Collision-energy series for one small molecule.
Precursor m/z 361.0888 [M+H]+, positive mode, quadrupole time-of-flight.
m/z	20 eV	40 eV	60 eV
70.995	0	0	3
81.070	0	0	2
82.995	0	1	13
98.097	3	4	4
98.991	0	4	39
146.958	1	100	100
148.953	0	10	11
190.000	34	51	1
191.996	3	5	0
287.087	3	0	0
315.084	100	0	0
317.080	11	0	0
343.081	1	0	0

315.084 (C13H19N2O3S2+) rules the low-energy spectrum, and 146.958 (C4H3O2S2+) rules the high-energy one.
{"fragments": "315.084 C13H19N2O3S2+; 190.000 C6H8NO2S2+; 146.958 C4H3O2S2+; 82.995 C4H3S+", "formula": "C14H20N2O5S2", "smiles": "CN(CC(=O)NC1(C(=O)O)CCCCC1)S(=O)(=O)c1cccs1"}
